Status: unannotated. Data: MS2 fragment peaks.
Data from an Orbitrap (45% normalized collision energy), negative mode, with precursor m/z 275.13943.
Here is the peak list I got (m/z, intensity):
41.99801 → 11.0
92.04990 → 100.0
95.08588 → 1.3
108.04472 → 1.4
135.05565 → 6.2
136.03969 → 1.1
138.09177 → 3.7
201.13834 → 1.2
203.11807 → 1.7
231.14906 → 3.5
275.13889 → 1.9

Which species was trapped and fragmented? [M-H]-. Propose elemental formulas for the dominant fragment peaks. 231.14906 C14H19N2O-, 138.09177 C8H12NO-, 135.05565 C7H7N2O-, 92.04990 C6H6N-, 41.99801 CNO-. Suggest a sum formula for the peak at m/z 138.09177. C8H12NO-. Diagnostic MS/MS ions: 41.99801 = cyanate. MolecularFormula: C15H20N2O3. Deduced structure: Cc1cc(C(=O)N2CCC(CCC(=O)O)CC2)ccn1.
